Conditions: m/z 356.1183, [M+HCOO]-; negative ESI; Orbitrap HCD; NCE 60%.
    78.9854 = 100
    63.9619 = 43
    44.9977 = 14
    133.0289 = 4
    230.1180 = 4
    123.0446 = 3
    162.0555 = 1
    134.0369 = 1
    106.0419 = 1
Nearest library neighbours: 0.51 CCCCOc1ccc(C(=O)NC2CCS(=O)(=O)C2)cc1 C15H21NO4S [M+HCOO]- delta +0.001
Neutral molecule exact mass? 311.1191
Which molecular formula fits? C15H21NO4S
The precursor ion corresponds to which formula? C16H22NO6S-
What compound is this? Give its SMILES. CS(=O)(=O)C1CCCN(C(=O)Cc2ccc(O)cc2)CC1
